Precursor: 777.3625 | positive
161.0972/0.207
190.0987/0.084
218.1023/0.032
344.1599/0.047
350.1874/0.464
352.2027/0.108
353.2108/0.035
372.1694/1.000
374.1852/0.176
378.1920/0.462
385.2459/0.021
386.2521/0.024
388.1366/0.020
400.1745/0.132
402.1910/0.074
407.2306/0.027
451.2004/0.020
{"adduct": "[2M+Na]+", "neutral_mass": "377.1852", "formula": "C21H23N5O2", "fragments": "400.1745 C21H23N5NaO2+; 218.1023 C8H13N5NaO+; 161.0972 C11H13O+", "smiles": "COc1cccc(C2CC(N(C)C(=O)Cn3nnc(-c4ccccc4)n3)C2)c1", "instrument": "Bruker timsTOF Pro 2", "collision_energy": "40 eV", "ccs": "276.4"}
